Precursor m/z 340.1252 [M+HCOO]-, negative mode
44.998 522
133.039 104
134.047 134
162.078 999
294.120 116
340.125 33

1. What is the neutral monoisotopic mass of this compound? 295.1281
2. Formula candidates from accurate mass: C7H17F4N5O3 (+0.8 ppm), C12H20ClF2N3O (+2.4 ppm), C12H17N5O4 (-3.6 ppm); 10 CHNOPSFCl formulas within 5 ppm
3. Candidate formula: C12H17N5O4
4. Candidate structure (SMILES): CCNc1ncnc2c1ncn2C1OC(CO)C(O)C1O
5. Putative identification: n6-ethyladenosine
6. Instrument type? Orbitrap ID-X
7. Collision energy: merged NCE 15/20/60
